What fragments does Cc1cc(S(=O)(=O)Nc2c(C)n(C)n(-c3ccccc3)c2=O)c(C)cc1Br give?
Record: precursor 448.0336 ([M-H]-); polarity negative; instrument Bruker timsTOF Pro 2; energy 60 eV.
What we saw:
Tall (above 30% of base peak): 78.9189,182.9826. Medium (5-30%): 246.9387.
Collision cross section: 196.4
